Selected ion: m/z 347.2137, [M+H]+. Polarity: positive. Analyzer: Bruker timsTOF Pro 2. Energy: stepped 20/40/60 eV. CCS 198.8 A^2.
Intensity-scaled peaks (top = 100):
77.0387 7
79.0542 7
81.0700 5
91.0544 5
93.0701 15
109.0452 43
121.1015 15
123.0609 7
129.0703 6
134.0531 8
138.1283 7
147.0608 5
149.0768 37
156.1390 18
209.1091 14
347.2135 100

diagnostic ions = 109.0452 = fluorobenzyl, 77.0387 = phenyl
formula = C20H27FN2O2
groups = urea; benzene ring; aryl fluoride
smiles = CC1(C)CC2(CO1)CC(NC(=O)NC1CC(c3cccc(F)c3)C1)C2
